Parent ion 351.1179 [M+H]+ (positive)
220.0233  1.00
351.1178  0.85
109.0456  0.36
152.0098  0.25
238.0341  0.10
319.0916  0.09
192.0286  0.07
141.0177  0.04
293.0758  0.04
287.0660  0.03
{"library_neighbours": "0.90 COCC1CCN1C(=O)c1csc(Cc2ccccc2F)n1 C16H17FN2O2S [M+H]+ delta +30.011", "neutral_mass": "350.1100", "formula": "C17H19FN2O3S", "precursor_ion": "C17H20FN2O3S+", "fragments": "319.0916 C16H16FN2O2S+; 293.0758 C14H14FN2O2S+; 220.0233 C11H7FNOS+; 192.0286 C10H7FNS+; 109.0456 C7H6F+", "groups": "amide, methoxy, benzene ring, pyrrolidine, thiazole, aryl fluoride", "smiles": "COC1CN(C(=O)c2csc(Cc3ccc(F)cc3)n2)CC1OC", "instrument": "Bruker timsTOF Pro 2", "collision_energy": "20/40/60 eV combined", "ccs": "183.6"}
